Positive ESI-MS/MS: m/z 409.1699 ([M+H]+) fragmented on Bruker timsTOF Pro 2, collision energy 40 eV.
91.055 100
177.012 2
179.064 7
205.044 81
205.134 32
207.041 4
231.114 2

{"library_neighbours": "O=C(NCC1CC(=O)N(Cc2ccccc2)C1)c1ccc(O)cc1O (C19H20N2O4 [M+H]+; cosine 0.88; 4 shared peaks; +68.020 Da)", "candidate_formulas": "C22H21F5N2 (+0.3 ppm), C22H24N4O2S (+1.5 ppm), C15H28ClF3N2O5 (-3.1 ppm), C13H27F3N4O5S (-6.9 ppm); 152 CHNOPSFCl formulas within 10 ppm", "formula": "C22H24N4O2S", "smiles": "CCc1ccc2nc(NC(=O)NCC3CC(=O)N(Cc4ccccc4)C3)sc2c1"}
